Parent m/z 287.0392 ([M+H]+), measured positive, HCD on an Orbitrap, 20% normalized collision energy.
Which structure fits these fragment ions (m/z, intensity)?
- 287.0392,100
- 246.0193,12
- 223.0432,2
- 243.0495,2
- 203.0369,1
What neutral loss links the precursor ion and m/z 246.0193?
F2H3
Molecular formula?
C12H9ClF2N2O2
In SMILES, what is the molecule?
c1(C(=O)O)c(C)nn(-c2cccc(Cl)c2)c1C(F)F
Identify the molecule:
1-(3-chlorophenyl)-5-(difluoromethyl)-3-methyl-1H-pyrazole-4-carboxylic acid
